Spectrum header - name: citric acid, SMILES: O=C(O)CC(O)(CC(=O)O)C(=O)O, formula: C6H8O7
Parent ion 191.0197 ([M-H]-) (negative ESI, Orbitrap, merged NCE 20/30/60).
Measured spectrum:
41.0028 27
44.9977 69
57.0341 71
85.0289 276
87.0082 432
111.0082 999
129.0185 77
173.0084 25
191.0189 162
